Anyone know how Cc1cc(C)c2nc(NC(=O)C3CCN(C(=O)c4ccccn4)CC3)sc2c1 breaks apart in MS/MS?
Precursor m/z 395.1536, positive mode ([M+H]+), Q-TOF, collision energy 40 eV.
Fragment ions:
78.0345	213
106.0291	342
123.0563	21
135.0558	282
160.0757	24
171.0918	31
179.0644	999
189.1027	728
199.0869	40
217.0980	162
255.0966	58
284.0860	88
Collision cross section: 188.9
